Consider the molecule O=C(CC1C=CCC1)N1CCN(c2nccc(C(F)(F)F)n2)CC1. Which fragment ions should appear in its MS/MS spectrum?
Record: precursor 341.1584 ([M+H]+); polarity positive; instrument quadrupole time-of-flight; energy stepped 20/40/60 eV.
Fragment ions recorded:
67.054, 181 "C5H7+"
81.070, 133 "C6H9+"
190.059, 937 "C7H7F3N3+"
216.075, 133 "C9H9F3N3+"
217.071, 130 "C8H8F3N4+"
233.102, 968 "C9H12F3N4+"
259.081, 86 "C10H10F3N4O+"
341.159, 999 "C16H20F3N4O+"
Ion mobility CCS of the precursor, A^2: 179.6
